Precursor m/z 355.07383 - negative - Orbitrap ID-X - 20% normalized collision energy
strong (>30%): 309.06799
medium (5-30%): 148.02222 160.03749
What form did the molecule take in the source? [M+HCOO]-
What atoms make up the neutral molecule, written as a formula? C15H13F3N2S
Parent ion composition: C16H14F3N2O2S-
Which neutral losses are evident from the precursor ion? CH2O2 (formic acid from the adduct) to 309.06799
Q: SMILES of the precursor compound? FC(F)(F)c1cccc(NC(=S)NCc2ccccc2)c1
Substance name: N-benzyl-N'-[3-(trifluoromethyl)phenyl]thiourea
